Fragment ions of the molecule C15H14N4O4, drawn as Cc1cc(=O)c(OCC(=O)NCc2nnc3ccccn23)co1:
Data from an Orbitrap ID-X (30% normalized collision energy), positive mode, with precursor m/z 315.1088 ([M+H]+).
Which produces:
99.0550	167
111.0549	146
120.0556	58	C6H6N3+
132.0556	768	C7H6N3+
139.0390	759	C7H7O3+
146.0837	42
148.0755	45
167.0341	999	C8H7O4+
189.0632	383
189.0776	49	C9H9N4O+
315.1075	136	C15H15N4O4+
